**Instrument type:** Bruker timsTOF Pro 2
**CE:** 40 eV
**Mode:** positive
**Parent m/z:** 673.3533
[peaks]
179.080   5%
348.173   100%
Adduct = [2M+Na]+
Neutral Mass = 325.1824
Formula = C16H27N3O2S
Smiles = CC(C)NC(=O)CCNC(=O)N(Cc1ccc(C)s1)C(C)C
Name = 3-({[(5-methylthiophen-2-yl)methyl](propan-2-yl)carbamoyl}amino)-N-(propan-2-yl)propanamide
